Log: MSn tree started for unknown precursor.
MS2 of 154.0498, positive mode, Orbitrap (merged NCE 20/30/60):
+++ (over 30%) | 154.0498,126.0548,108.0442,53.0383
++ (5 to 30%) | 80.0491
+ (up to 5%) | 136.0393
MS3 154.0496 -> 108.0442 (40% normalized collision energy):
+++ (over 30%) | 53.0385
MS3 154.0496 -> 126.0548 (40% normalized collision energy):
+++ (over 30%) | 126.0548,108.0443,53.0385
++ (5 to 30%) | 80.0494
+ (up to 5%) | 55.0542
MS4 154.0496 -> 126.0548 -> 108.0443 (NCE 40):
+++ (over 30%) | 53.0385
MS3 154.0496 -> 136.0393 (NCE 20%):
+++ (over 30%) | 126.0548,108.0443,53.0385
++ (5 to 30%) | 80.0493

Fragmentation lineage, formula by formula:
C7H8NO3+ -(CH2O2)-> C6H6NO+
C7H8NO3+ -(CO)-> C6H8NO2+ -(H2O)-> C6H6NO+
C7H8NO3+ -(H2O)-> C7H6NO2+
By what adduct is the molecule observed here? [M+H]+
What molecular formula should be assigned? C7H7NO3
Deduced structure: Cc1cc(C(=O)O)[nH]c(=O)c1
